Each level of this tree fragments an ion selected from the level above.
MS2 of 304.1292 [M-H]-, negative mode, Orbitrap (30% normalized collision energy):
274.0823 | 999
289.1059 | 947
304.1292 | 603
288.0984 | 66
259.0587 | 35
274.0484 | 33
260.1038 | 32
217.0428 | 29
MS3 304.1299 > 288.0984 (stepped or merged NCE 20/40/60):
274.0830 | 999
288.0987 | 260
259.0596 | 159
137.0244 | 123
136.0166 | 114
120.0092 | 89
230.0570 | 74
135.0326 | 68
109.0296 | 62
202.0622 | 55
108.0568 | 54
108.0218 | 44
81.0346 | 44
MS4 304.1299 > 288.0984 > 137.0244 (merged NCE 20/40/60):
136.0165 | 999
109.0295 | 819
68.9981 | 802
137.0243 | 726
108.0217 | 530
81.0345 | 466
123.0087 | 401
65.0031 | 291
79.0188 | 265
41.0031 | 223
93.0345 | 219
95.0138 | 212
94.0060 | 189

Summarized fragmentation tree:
C15H18N3O4- -(CH4)-> C14H14N3O4-
Write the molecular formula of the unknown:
C15H19N3O4
What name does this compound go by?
N-(1,3-dimethyl-1H-pyrazol-5-yl)-3,4,5-trimethoxybenzamide
Which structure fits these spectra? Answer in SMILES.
O(C)c1c(OC)cc(C(=O)Nc2cc(C)nn2C)cc1OC
